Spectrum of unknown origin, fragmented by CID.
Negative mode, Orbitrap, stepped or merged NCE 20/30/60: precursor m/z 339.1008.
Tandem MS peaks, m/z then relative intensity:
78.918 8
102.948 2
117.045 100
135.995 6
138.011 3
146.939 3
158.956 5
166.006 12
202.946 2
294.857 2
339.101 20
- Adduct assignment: [M-H]-
- Formula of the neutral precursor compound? C18H17ClN4O
- Write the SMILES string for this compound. O=C(NCc1ccc(Cl)cc1)N1CC(n2cnc3ccccc32)C1
